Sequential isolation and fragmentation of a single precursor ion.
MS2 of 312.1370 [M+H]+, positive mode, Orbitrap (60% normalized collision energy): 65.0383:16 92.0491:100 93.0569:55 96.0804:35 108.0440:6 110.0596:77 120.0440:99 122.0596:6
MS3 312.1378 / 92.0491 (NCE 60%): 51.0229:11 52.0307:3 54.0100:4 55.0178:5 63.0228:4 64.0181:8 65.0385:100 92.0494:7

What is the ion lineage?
C14H22N3O3S+, minus C8H16N2O3S gives C6H6N+
Q: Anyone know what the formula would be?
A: C14H21N3O3S
Q: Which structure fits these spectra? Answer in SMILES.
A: Cc1ncccc1C(=O)NCC1CCN(S(C)(=O)=O)CC1
